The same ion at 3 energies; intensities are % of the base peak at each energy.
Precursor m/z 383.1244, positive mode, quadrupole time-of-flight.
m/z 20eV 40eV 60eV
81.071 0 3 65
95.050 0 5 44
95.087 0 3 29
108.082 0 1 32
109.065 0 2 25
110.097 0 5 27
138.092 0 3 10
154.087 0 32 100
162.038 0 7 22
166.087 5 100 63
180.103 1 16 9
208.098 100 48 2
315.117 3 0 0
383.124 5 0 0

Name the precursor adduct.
[M+H]+
Main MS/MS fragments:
208.098 C11H14NO3+; 110.097 C7H12N+; 95.087 C7H11+; 81.071 C6H9+
Assigned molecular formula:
C18H20F2N2O3S
Candidate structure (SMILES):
O=C(CCN1C(=O)C2CCCCC2C1=O)Nc1ccccc1SC(F)F
